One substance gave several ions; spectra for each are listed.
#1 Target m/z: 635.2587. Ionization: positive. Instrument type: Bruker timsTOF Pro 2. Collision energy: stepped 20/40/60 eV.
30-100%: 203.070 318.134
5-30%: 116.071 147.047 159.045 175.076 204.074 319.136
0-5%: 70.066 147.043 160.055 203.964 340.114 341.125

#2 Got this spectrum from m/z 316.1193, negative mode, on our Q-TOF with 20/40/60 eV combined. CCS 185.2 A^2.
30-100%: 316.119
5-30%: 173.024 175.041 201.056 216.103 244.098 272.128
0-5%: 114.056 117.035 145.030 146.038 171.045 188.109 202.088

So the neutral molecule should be 317.1257 from 635.2587 as [2M+H]+, 317.1266 from 316.1193 as [M-H]-.
1. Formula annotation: C17H19NO5
2. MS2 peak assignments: from the [M-H]- precursor, 272.128 C16H18NO3-; 244.098 C14H14NO3-; 201.056 C12H9O3-; 175.041 C10H7O3-; 173.024 C10H5O3-
3. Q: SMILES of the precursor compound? O=C(O)C1CCCN1C(=O)C1CC1c1ccc2c(c1)OCCO2
4. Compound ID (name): (2R)-1-[2-(2,3-dihydro-1,4-benzodioxin-6-yl)cyclopropanecarbonyl]pyrrolidine-2-carboxylic acid
